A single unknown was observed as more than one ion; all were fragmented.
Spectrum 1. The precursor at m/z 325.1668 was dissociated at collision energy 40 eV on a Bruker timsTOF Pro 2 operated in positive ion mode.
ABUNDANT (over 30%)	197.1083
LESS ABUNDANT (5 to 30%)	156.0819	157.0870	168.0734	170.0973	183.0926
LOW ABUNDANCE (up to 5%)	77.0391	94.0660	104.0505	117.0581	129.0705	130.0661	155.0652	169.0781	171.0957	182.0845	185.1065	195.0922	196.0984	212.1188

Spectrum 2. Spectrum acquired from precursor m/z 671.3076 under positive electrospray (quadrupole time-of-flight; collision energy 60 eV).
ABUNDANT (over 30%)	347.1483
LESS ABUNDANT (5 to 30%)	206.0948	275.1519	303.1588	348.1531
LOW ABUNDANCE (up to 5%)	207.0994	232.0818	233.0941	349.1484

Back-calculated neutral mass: 324.1595 from 325.1668 as [M+H]+; 324.1592 from 671.3076 as [2M+Na]+.
What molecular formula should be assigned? C18H20N4O2. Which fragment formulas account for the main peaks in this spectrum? from the [M+H]+ precursor, 197.1083 C13H13N2+, 183.0926 C12H11N2+, 182.0845 C12H10N2+, 169.0781 C11H9N2+, 104.0505 C7H6N+. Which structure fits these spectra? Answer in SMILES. CCCc1nn(Cc2nn(-c3ccccc3)c3c2CCC3)c(=O)o1. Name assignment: 3-({1-phenyl-1H,4H,5H,6H-cyclopenta[c]pyrazol-3-yl}methyl)-5-propyl-2,3-dihydro-1,3,4-oxadiazol-2-one.
